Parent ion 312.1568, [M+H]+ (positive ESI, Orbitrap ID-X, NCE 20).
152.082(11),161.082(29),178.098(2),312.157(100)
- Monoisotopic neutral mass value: 311.1495
- Formula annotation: C15H17N7O
- Sum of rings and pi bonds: 11
- Annotated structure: COc1ccnc(N2CCN(c3ncnc4[nH]ccc34)CC2)n1
